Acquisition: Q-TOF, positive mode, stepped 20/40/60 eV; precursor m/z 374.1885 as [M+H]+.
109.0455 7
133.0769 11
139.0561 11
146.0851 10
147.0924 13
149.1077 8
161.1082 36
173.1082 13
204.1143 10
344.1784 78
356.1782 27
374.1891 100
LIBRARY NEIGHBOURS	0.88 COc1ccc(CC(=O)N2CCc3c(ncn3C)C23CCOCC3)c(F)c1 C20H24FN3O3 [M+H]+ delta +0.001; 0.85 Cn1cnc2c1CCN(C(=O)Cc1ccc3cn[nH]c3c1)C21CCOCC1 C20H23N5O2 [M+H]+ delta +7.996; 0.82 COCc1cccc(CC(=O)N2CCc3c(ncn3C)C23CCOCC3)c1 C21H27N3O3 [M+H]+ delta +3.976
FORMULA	C20H24FN3O3
FRAGMENTS	356.1782 C20H23FN3O2+, 344.1784 C19H23FN3O2+, 139.0561 C8H8FO+
NEUTRAL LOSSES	H2O (water) to 356.1782; CH2O (formaldehyde) to 344.1784
GROUPS	amide; methoxy; benzene ring; imidazole; aryl fluoride
SMILES	COc1ccc(F)cc1CC(=O)N1CCc2c(ncn2C)C12CCOCC2
